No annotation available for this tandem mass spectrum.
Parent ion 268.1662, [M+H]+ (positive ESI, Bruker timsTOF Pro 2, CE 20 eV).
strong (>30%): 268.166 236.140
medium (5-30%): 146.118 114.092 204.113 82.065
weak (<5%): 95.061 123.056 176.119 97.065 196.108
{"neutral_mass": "267.1583", "precursor_ion": "C13H22N3O3+", "fragments": "236.140 C12H18N3O2+; 204.113 C11H14N3O+; 176.119 C10H14N3+; 146.118 C7H16NO2+; 123.056 C6H7N2O+; 114.092 C6H12NO+; 95.061 C5H7N2+; 82.065 C5H8N+", "neutral_losses": "CH4O (methanol) to 236.140", "formula": "C13H21N3O3", "rdbe": "5", "groups": "amide, methoxy, pyrrolidine, pyrazole", "smiles": "COCC1CC(OC)CN1C(=O)Cc1ccnn1C", "name": "1-[(2S,4R)-4-methoxy-2-(methoxymethyl)pyrrolidin-1-yl]-2-(1-methyl-1H-pyrazol-5-yl)ethan-1-one"}
